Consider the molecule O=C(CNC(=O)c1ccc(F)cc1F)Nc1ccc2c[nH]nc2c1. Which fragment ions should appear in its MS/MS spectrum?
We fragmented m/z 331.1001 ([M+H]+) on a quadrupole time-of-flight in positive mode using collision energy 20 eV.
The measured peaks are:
134.072[1000] 141.015[206][C7H3F2O+] 170.042[236][C8H6F2NO+] 198.037[120][C9H6F2NO2+]
CCS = 184.1
